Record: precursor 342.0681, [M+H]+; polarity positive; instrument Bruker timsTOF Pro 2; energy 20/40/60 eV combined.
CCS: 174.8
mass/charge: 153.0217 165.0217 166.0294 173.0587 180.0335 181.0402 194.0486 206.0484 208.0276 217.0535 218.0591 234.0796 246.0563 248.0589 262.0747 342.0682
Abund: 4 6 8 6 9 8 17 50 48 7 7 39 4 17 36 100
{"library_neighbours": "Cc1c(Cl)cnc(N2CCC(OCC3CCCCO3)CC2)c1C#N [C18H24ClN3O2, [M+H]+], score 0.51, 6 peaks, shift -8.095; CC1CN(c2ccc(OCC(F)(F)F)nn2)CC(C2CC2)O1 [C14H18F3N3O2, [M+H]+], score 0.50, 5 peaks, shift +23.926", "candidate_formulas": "C13H13F5NO2P (+1.2 ppm), C14H16ClN3O3S (+2.2 ppm), C13H18Cl2FNO4 (+3.3 ppm); 107 CHNOPSFCl formulas within 10 ppm", "formula": "C14H16ClN3O3S", "fragments": "262.0747 C13H13ClN3O+; 248.0589 C12H11ClN3O+; 234.0796 C12H13ClN3+; 208.0276 C9H7ClN3O+; 206.0484 C10H9ClN3+; 194.0486 C9H9ClN3+; 180.0335 C8H7ClN3+; 165.0217 C8H6ClN2+", "smiles": "Cn1c(NC(=O)C2(S(C)(=O)=O)CCC2)nc2c(Cl)cccc21"}
